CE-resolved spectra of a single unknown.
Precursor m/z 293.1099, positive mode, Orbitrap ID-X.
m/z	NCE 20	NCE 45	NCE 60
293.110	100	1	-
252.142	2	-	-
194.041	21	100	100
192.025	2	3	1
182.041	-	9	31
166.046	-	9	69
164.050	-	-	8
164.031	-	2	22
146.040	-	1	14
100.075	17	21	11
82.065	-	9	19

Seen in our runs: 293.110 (C15H15F2N2O2+) tops the low-energy scan, 194.041 (C10H6F2NO+) tops the high-energy scan.
- What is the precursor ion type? [M+H]+
- What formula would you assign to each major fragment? 194.041 C10H6F2NO+; 166.046 C9H6F2N+; 164.031 C9H4F2N+; 146.040 C9H5FN+; 100.075 C5H10NO+; 82.065 C5H8N+
- Top-ranked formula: C15H14F2N2O2
- Identify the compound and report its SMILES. Fc1ccc(F)c2ncc(C(=O)N3CCCC(O)C3)cc12
